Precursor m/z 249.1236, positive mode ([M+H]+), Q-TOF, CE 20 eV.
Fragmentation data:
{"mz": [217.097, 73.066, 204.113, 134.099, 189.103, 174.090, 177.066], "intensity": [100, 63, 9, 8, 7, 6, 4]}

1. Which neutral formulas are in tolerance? C13H16N2O3 (+0.9 ppm), C10H17FN2O4 (-3.7 ppm), C8H17ClN6O (+4.4 ppm), C11H21O4P (-5.7 ppm); 10 CHNOPSFCl formulas within 10 ppm
2. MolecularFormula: C13H16N2O3
3. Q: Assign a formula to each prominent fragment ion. 217.097 C12H13N2O2+, 189.103 C11H13N2O+, 73.066 C4H9O+
4. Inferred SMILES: c1(-c2noc(C(C)(C)OC)n2)cccc(OC)c1
